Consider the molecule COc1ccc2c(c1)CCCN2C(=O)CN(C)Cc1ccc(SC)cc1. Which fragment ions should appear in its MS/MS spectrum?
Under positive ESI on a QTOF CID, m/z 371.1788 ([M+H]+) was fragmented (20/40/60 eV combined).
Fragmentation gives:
371.1791 8 C21H27N2O2S+
180.0846 3 C10H14NS+
139.0391 5
137.0429 100 C8H9S+
122.0193 17 C7H6S+
121.0114 3 C7H5S+
